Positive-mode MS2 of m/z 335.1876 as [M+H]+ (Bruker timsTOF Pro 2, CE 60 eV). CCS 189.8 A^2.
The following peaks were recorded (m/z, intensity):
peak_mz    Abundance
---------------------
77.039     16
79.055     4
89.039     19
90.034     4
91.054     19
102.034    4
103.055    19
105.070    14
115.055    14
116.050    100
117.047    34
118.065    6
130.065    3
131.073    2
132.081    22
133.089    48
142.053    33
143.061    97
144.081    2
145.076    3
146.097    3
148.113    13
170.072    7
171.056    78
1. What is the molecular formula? C20H22N4O
2. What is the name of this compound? N-[2-(dimethylamino)-1-phenylethyl]-4-(1H-pyrazol-1-yl)benzamide
3. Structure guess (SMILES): CN(C)CC(NC(=O)c1ccc(-n2cccn2)cc1)c1ccccc1
